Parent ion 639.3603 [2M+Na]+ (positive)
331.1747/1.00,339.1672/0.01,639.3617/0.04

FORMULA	C15H24N4O3
INSTRUMENT	Bruker timsTOF Pro 2
COLLISION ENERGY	20 eV
CCS	268.2
